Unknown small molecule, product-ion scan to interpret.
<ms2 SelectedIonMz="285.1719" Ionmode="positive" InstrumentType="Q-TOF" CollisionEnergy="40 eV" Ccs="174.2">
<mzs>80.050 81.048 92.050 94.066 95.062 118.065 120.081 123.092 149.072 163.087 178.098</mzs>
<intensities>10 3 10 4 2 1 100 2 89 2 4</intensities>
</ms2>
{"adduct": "[M+H]+", "neutral_mass": "284.1637", "precursor_ion": "C16H21N4O+", "fragments": "149.072 C8H9N2O+, 120.081 C8H10N+, 94.066 C6H8N+, 92.050 C6H6N+, 80.050 C5H6N+", "formula": "C16H20N4O", "rdbe": "9", "groups": "amide; pyridine; pyrazole", "name": "5-cyclopropyl-1-methyl-N-[2-(3-methylpyridin-2-yl)ethyl]-1H-pyrazole-3-carboxamide", "smiles": "Cc1cccnc1CCNC(=O)c1cc(C2CC2)n(C)n1"}
